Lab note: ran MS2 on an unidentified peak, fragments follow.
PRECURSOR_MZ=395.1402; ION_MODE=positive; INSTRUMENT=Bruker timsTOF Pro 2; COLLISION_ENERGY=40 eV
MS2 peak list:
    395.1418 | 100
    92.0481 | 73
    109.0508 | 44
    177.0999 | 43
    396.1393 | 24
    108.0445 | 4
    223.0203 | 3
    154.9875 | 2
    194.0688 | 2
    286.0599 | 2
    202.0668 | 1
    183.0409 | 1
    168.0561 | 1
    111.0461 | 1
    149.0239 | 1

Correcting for [M+Na]+, the parent compound comes out at 395.1402 - 22.9892 = 372.1510 Da.
With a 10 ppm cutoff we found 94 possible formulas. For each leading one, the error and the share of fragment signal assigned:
C20H24N2O3S +0.6 ppm, 88%
C17H25FN2O4S -2.5 ppm, 88%
C14H25N6O2PS +3.4 ppm, 88%
Equal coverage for C20H24N2O3S and C17H25FN2O4S in the MS/MS; the formula we report is C20H24N2O3S (+0.6 ppm, RDBE 10).
Candidate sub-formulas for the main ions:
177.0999 C8H14N2NaO+, loss of C12H10O2S
109.0508 C4H8NNaO+, loss of C16H16NO2S
108.0445 C6H6NO+, loss of C14H18NNaO2S
92.0481 C4H7NNa+, loss of C16H17NO3S
Structural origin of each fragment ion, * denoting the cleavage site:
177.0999 *N1CCCC1C(=O)NCCC
109.0508 *C(=O)NCCC
92.0481 *C1CCCN1*
Note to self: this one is c1ccc(-c2ccccc2S(=O)(=O)N2CCCC2C(=O)NCCC)cc1, C20H24N2O3S.
